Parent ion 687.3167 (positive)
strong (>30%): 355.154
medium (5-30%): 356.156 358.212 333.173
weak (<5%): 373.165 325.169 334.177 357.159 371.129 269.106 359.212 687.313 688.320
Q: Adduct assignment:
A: [2M+Na]+
Q: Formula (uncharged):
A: C20H20N4O
Q: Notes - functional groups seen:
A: amide, benzene ring, pyridine, pyrazole
Q: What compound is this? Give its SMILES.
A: Cc1cccc2c1CCN(C(=O)c1cnn(-c3ccccn3)c1C)C2
Q: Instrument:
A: Bruker timsTOF Pro 2
Q: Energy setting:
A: stepped 20/40/60 eV
Q: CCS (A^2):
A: 264.8
